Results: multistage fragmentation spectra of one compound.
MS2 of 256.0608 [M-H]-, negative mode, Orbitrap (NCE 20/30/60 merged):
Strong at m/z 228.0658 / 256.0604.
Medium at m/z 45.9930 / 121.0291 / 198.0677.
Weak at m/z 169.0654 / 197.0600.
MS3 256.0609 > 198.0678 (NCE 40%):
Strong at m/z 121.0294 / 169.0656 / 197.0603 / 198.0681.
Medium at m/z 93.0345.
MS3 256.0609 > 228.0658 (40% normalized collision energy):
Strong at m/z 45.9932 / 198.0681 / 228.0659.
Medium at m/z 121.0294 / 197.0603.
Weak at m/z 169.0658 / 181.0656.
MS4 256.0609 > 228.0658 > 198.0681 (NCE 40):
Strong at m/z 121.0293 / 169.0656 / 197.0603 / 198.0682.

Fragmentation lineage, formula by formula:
C14H10NO4- -(CNO2)-> C13H10O2-
C14H10NO4- -(CO)-> C13H10NO3- -(NO)-> C13H10O2-
1. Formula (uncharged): C14H11NO4
2. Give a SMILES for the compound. O=Cc1cc(Cc2ccccc2)cc([N+](=O)[O-])c1O
3. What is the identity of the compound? 5-benzyl-2-hydroxy-3-nitrobenzaldehyde
